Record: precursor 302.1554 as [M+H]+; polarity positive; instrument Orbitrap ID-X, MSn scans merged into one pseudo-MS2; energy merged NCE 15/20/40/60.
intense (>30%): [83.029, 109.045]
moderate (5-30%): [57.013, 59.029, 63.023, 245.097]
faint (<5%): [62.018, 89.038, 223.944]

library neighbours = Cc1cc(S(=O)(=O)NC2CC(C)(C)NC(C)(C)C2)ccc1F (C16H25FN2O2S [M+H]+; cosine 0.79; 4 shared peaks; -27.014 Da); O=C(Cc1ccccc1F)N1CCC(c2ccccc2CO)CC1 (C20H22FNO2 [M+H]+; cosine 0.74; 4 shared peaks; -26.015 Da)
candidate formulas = C18H20FNO2 (+1.1 ppm), C10H24FN3O4S (+3.2 ppm), C13H21ClFN5 (+3.9 ppm); 12 CHNOPSFCl formulas within 5 ppm
formula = C18H20FNO2
groups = methoxy; secondary amine; benzene ring; aryl fluoride
smiles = COc1cc(CNC2CC2)ccc1OCc1ccc(F)cc1
